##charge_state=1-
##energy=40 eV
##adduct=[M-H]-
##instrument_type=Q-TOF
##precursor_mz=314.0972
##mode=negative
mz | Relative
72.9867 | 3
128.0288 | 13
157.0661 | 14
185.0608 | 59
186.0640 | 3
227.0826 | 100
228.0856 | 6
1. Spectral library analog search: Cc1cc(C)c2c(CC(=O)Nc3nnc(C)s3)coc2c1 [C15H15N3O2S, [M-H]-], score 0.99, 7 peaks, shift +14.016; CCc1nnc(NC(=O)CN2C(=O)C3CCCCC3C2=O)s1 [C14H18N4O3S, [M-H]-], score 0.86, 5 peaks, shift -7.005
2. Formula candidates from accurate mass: C16H17N3O2S (+1.0 ppm), C10H23Cl2N5S (-2.0 ppm), C10H20Cl2FN5O (+5.0 ppm), C13H21N3O2S2 (-9.7 ppm); 47 CHNOPSFCl formulas within 10 ppm
3. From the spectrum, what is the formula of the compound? C16H17N3O2S
4. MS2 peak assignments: 185.0608 C12H9O2-, 157.0661 C11H9O-, 128.0288 C4H6N3S-
5. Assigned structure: CCc1nnc(NC(=O)Cc2coc3cc(C)cc(C)c23)s1
